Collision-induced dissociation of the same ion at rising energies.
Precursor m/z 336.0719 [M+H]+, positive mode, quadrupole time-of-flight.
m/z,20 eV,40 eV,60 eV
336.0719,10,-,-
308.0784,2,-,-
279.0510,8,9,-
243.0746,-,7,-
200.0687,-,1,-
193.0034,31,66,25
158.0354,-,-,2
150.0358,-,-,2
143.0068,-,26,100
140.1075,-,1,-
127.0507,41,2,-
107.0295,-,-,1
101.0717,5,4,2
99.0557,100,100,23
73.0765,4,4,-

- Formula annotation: C13H13ClF3N3O2
- Structure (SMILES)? O=C1CN(C(=O)NC(c2ccc(Cl)cc2)C(F)(F)F)CCN1
- Common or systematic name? N-[1-(4-chlorophenyl)-2,2,2-trifluoroethyl]-3-oxopiperazine-1-carboxamide
